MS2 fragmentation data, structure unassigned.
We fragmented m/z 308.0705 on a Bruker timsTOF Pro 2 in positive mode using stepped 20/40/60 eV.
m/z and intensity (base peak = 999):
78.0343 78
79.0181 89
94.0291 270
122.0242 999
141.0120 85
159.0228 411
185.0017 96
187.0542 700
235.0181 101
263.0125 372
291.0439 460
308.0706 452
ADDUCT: [M+H]+
NEUTRAL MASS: 307.0627
FRAGMENTS: 291.0439 C13H11N2O4S+; 263.0125 C11H7N2O4S+; 187.0542 C7H11N2O2S+; 122.0242 C6H4NO2+; 94.0291 C5H4NO+
FORMULA: C13H13N3O4S
SMILES: c1(=O)ccc(C(=O)Nc2nc(C)c(C(=O)OCC)s2)c[nH]1
